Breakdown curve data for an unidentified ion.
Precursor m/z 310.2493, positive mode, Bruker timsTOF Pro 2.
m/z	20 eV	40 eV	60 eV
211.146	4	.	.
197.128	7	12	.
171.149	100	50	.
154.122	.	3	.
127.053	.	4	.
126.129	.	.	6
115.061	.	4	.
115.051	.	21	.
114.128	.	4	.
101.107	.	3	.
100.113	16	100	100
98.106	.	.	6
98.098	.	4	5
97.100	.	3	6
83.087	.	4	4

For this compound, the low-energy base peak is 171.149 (C9H19N2O+) and the high-energy base peak is 100.113 (C6H14N+).
- Ion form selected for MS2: [M+H]+
- Identify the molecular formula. C17H31N3O2
- SMILES: CC(NC(=O)NC1CCCCCC1)C(=O)N1CCCCC1C
- Compound: 1-cycloheptyl-3-[1-(2-methylpiperidin-1-yl)-1-oxopropan-2-yl]urea
